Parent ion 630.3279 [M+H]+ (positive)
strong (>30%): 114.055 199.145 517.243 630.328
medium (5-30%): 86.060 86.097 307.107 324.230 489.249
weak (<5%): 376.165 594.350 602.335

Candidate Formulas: C31H39F4N9O (-1.2 ppm), C27H48Cl2F3N7O2 (+1.2 ppm), C29H48ClN5O8 (+2.4 ppm), C39H43N5OS (+2.8 ppm), C25H50ClF2N9OS2 (-4.8 ppm); 216 CHNOPSFCl formulas within 5 ppm
Formula: C29H48ClN5O8
Fragments: 602.335 C28H49ClN5O7+; 594.350 C29H48N5O8+; 86.097 C5H12N+
Smiles: CCC(C)C1NC(=O)C2CCCN2C(=O)C(CC(O)CCl)OC(=O)CCNC(=O)C(C)N(C)C(=O)C(C(C)C)N(C)C1=O
Name: Destruxin chl
Reported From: Metarhizium anisopliae
Instrument: Orbitrap ID-X
Collision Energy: NCE 20
